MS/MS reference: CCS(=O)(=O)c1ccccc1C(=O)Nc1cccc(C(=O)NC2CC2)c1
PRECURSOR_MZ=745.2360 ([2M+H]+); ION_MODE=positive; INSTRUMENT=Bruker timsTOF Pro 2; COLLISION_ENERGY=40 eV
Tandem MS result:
abundant, over 30%	197.0272 [C9H9O3S+]; 316.0649 [C16H14NO4S+]
less abundant, 5 to 30%	168.9959 [C7H5O3S+]
